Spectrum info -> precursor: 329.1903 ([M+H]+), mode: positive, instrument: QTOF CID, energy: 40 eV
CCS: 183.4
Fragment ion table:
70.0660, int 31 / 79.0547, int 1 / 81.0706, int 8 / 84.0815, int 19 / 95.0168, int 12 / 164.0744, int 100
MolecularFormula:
C16H28N2O3S
Which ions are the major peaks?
164.0744 C6H14NO2S+, 95.0168 C2H7O2S+, 84.0815 C5H10N+, 81.0706 C6H9+, 70.0660 C4H8N+
Which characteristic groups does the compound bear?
sulfone, urea, pyrrolidine
Which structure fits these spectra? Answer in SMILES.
CS(=O)(=O)CC1CCCN1C(=O)NC1CCCC(C2CC2)C1
